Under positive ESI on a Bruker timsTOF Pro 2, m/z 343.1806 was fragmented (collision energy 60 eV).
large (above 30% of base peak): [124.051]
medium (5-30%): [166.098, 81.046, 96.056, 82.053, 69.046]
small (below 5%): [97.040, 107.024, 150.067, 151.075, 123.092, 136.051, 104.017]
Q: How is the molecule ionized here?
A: [M+H]+
Q: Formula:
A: C15H26N4O3S
Q: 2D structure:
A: C1CN(C(=O)Nc2cn(C)nc2C(C)C)CCC(C)(C)S1(=O)=O
Q: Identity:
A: 7,7-dimethyl-N-[1-methyl-3-(propan-2-yl)-1H-pyrazol-4-yl]-1,1-dioxo-1lambda6,4-thiazepane-4-carboxamide
